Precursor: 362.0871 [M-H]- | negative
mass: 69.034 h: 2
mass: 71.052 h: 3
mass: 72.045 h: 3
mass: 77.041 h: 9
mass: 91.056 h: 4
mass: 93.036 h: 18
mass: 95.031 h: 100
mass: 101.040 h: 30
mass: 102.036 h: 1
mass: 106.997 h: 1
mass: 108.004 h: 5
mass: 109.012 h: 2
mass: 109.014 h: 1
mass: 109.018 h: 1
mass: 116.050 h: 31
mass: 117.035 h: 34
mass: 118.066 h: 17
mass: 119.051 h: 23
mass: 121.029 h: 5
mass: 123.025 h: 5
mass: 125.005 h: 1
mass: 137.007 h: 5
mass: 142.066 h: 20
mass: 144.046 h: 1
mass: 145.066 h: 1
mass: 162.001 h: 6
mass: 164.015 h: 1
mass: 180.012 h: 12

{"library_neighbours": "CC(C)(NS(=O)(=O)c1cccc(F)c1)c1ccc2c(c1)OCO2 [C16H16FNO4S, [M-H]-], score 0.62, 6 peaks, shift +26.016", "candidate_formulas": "C18H18FNO4S (+0.9 ppm), C12H19FN5O3PS (+3.7 ppm), C15H16F3NO6 (+3.9 ppm), C11H23FNO7PS (+7.4 ppm), C15H20Cl2FN3O2 (+7.5 ppm); 106 CHNOPSFCl formulas within 10 ppm", "formula": "C18H18FNO4S", "precursor_ion": "C18H17FNO4S-", "smiles": "CC(OCc1ccc(F)cc1)C(=O)NC1CS(=O)(=O)c2ccccc21", "instrument": "Bruker timsTOF Pro 2", "collision_energy": "60 eV", "ccs": "185.4"}
